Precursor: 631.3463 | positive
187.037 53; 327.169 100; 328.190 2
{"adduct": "[2M+Na]+", "formula": "C17H24N2O3", "fragments": "327.169 C17H24N2NaO3+; 187.037 C9H8NaO3+", "smiles": "COc1cc(C)cc(C(=O)N2CCN(CC3CC3)CC2)c1O", "name": "2-[4-(cyclopropylmethyl)piperazine-1-carbonyl]-6-methoxy-4-methylphenol", "instrument": "Bruker timsTOF Pro 2", "collision_energy": "40 eV", "ccs": "270.4"}
